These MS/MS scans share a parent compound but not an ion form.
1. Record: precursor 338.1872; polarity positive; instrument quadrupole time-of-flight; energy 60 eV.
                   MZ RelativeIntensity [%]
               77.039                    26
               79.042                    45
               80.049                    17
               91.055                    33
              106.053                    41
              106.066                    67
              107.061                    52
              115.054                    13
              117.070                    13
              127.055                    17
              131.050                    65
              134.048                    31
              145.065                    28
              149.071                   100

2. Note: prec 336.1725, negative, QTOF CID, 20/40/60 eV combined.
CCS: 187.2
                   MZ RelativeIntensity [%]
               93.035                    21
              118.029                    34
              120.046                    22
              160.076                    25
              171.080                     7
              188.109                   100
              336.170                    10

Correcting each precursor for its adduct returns 337.1799 from 338.1872 as [M+H]+, 337.1798 from 336.1725 as [M-H]-.
formula	C20H23N3O2
fragments	from the [M-H]- precursor, 188.109 C12H14NO-, 160.076 C10H10NO-, 120.046 C7H6NO-, 118.029 C7H4NO-, 93.035 C6H5O-
smiles	CC(NC(=O)NC1CC2(CCC2)Oc2ccccc21)c1cccnc1
